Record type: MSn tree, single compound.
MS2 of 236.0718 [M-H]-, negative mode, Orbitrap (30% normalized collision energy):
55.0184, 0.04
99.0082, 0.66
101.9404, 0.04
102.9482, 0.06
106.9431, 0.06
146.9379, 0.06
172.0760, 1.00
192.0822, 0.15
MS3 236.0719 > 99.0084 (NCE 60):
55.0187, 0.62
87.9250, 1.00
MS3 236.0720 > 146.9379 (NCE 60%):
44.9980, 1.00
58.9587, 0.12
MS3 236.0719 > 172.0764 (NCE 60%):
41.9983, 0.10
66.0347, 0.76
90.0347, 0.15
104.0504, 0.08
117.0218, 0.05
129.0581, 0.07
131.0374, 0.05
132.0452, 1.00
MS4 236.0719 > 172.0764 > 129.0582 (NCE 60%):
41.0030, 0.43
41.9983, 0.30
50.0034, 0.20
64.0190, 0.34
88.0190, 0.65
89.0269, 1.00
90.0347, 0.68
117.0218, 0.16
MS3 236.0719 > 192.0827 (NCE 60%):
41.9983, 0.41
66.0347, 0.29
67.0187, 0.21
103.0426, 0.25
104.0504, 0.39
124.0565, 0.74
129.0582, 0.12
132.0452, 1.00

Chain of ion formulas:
C12H11FNO3- -(C8H8FN)-> C4H3O3-
C12H11FNO3- -(CHFO2)-> C11H10NO- -(C2H3O)-> C9H7N-
C12H11FNO3- -(CO2)-> C11H11FNO-
1. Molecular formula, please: C12H12FNO3
2. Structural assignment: Cc1ccc(N2CC(C(=O)O)CC2=O)c(F)c1
